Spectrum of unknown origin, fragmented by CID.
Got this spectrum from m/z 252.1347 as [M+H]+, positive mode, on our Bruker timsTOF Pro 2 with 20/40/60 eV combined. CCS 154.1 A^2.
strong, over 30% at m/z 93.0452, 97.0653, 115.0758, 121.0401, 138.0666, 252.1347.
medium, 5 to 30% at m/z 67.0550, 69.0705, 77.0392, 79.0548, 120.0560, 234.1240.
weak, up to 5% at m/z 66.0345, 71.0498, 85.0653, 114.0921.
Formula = C12H17N3O3
Smiles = Cc1nccnc1C(=O)NC1(CCO)CCOC1
